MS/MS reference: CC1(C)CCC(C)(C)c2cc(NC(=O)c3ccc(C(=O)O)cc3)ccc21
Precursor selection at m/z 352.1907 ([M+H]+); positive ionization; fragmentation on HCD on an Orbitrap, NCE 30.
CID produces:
MZ	I(rel)	Ion
69.0698	250	C5H9+
107.0492	21	C7H7O+
111.1168	299	C8H15+
121.0649	26
135.0804	54
149.0235	547	C8H5O3+
149.0598	23
149.0961	43
242.0812	262	C14H12NO3+
250.0867	23	C16H12NO2+
254.0811	94
264.1021	21	C17H14NO2+
268.0966	572	C16H14NO3+
282.1126	999	C17H16NO3+
296.1283	670	C18H18NO3+
352.1904	404	C22H26NO3+
